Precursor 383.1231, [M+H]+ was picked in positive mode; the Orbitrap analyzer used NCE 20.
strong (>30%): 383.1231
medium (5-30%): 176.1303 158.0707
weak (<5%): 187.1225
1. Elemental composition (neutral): C18H20F2N2O3S
2. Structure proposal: C1c2cccc(NS(=O)(=O)c3ccccc3OC(F)F)c2CN1CCC
